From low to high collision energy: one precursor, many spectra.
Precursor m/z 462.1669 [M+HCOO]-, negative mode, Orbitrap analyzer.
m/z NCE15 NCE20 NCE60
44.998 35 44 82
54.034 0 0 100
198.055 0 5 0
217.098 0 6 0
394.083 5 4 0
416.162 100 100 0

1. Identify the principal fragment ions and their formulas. 416.162 C24H22N3O4-
2. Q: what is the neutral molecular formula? C24H23N3O4
3. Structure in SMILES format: COc1ccc(OC)c(-c2cc(C(=O)NCc3ccc(-c4ccoc4)cc3)n(C)n2)c1
